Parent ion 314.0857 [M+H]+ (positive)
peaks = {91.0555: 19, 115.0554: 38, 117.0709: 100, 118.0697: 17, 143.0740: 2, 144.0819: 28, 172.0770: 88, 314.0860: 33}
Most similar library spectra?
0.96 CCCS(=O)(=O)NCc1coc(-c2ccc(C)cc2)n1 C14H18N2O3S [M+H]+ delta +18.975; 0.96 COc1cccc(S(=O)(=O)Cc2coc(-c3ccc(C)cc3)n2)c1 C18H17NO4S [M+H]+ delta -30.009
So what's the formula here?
C17H15NO3S
Propose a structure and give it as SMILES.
Cc1ccc(-c2nc(CS(=O)(=O)c3ccccc3)co2)cc1
Instrument:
Bruker timsTOF Pro 2
Energy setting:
20/40/60 eV combined
